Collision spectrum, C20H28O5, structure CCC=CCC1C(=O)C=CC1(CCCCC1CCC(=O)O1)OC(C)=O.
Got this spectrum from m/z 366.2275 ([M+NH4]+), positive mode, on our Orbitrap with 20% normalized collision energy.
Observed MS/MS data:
289.1801|100 <C18H25O3+>, 271.1696|10 <C18H23O2+>, 149.0963|9 <C10H13O+>, 253.1588|5 <C18H21O+>, 189.1277|5 <C13H17O+>, 243.1746|3 <C17H23O+>, 161.0963|2 <C11H13O+>, 131.0856|2 <C10H11+>
